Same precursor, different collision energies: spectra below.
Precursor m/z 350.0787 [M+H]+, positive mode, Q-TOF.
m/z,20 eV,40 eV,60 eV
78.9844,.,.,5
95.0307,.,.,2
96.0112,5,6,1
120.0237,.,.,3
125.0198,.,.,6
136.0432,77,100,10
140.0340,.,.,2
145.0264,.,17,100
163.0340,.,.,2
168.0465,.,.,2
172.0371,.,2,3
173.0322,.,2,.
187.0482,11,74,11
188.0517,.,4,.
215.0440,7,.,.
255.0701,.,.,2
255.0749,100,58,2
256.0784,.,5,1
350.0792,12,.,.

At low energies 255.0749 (C12H10F3N2O+) dominates the spectrum; 145.0264 (C7H4F3+) does so at high energies.
{"formula": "C13H14F3N3O3S", "name": "N-(2-{3-[3-(trifluoromethyl)phenyl]-1,2,4-oxadiazol-5-yl}propan-2-yl)methanesulfonamide", "smiles": "CC(C)(NS(C)(=O)=O)c1nc(-c2cccc(C(F)(F)F)c2)no1"}
